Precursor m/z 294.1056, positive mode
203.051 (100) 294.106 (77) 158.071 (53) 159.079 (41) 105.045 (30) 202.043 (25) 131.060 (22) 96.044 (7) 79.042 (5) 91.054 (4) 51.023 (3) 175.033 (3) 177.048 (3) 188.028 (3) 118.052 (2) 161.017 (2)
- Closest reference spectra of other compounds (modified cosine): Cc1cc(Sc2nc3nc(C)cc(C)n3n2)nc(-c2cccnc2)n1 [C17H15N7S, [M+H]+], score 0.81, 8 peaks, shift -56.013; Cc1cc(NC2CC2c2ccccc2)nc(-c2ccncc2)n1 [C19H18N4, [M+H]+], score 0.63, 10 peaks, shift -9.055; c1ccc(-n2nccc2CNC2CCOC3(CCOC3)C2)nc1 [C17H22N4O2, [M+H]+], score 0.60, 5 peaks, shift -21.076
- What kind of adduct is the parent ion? [M+H]+
- What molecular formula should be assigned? C17H15N3S
- Fragment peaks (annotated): 203.051 C10H9N3S+, 202.043 C10H8N3S+, 158.071 C9H8N3+, 91.054 C7H7+, 79.042 C5H5N+
- Which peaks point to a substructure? 91.054 = benzyl/tropylium
- Double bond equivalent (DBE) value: 12
- Inferred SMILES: c1(C)cc(SCc2ccccc2)nc(-c2cccnc2)n1
- Instrument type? Orbitrap ID-X, MSn scans merged into one pseudo-MS2
- CE: merged NCE 20/40/45/60
